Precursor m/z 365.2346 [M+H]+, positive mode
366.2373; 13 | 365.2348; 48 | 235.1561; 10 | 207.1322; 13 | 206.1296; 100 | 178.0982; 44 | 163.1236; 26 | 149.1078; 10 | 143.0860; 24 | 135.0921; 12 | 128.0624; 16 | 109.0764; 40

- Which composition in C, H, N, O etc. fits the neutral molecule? C22H28N4O
- RDBE: 11
- Can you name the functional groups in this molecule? urea, benzene ring, piperidine, pyrazole
- Structure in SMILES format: CCn1cc(C2CCN(C(=O)NC3C4CCc5ccccc5C43)CC2)cn1
- Which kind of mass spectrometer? Bruker timsTOF Pro 2
- CE: 20/40/60 eV combined
- Collision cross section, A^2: 179.7
